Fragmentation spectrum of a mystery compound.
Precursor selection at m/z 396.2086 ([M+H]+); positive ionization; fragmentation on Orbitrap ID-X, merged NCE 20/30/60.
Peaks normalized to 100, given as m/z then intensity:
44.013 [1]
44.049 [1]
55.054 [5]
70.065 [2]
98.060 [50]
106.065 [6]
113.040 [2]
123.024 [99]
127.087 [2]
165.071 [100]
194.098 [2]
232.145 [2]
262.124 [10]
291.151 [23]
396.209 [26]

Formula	C23H26FN3O2
Class	Carbonyl compounds
Smiles	O=C(CCCN1CCC2(CC1)C(=O)NCN2c1ccccc1)c1ccc(F)cc1
Name	spiperone
